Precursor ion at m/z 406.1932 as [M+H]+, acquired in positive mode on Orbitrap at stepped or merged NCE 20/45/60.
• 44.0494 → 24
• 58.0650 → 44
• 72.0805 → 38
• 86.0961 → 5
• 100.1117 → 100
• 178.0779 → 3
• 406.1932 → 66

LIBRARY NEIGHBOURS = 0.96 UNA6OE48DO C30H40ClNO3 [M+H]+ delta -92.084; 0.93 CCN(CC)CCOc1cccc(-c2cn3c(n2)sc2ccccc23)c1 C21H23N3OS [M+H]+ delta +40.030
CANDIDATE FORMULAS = C26H28ClNO (0.0 ppm), C15H27N5O8 (-0.1 ppm), C11H32ClN9OS2 (-0.1 ppm), C16H25F6N3O2 (+2.0 ppm), C23H29ClFNO2 (-2.9 ppm); 52 CHNOPSFCl formulas within 5 ppm
FORMULA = C26H28ClNO
PRECURSOR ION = C26H29ClNO+
SMILES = CCN(CC)CCOc1ccc(C(=C(Cl)c2ccccc2)c2ccccc2)cc1
NAME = Enclomiphene
